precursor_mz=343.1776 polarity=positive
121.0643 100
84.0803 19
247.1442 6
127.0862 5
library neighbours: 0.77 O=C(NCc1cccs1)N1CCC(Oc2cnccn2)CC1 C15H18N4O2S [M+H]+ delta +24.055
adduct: [M+H]+
formula: C18H22N4O3
fragments: 247.1442 C14H19N2O2+, 127.0862 C6H11N2O+, 121.0643 C8H9O+, 84.0803 C5H10N+
groups: methoxy; urea; benzene ring; piperidine
smiles: COc1ccc(CNC(=O)N2CCCC(Oc3cnccn3)C2)cc1
instrument: Orbitrap ID-X
collision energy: 20% (normalized)
